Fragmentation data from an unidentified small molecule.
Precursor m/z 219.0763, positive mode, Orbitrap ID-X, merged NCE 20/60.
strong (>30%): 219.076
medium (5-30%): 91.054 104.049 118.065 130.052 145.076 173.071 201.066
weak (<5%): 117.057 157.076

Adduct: [M+H]+
Formula: C11H10N2O3
Smiles: Cc1ccc2c(=O)c(C(=O)O)cn(C)c2n1
Name: 1,7-dimethyl-4-oxo-1,4-dihydro-1,8-naphthyridine-3-carboxylic acid
